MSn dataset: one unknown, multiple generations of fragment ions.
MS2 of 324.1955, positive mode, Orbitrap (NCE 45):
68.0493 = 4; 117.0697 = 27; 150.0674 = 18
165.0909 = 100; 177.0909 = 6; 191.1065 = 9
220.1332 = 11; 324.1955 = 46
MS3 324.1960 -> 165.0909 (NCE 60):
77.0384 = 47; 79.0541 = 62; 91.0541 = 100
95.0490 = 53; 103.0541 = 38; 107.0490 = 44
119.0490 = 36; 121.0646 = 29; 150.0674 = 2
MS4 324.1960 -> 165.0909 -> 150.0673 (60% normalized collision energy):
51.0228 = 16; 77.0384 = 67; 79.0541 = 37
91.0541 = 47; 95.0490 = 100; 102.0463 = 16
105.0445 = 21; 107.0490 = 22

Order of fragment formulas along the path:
C21H26NO2+ -(C11H13N)-> C10H13O2+ -(CH3)-> C9H10O2+
What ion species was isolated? [M+H]+. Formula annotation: C21H25NO2. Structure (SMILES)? N12CCc3cc(OC)c(OC)cc3C1CC(c1ccccc1)CC2.
